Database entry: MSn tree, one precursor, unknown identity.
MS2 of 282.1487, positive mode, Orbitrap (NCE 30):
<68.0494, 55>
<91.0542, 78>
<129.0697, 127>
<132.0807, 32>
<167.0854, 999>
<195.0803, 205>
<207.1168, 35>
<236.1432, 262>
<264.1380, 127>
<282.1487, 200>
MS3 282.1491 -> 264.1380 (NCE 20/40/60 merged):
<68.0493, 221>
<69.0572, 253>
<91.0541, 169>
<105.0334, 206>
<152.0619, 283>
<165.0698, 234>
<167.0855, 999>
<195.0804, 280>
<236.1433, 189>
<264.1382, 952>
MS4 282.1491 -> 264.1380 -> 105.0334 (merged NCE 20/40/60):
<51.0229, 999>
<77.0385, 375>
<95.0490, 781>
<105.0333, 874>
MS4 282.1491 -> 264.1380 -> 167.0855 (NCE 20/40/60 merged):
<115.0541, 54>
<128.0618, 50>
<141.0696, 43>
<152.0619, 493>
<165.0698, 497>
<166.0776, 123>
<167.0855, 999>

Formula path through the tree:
C18H20NO2+ -(H2O)-> C18H18NO+ -(C11H13N)-> C7H5O+
C18H20NO2+ -(H2O)-> C18H18NO+ -(C5H7NO)-> C13H11+
1. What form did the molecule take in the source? [M+H]+
2. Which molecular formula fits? C18H19NO2
3. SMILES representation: O=C(O)C(c1ccccc1)(c1ccccc1)C1CCNC1
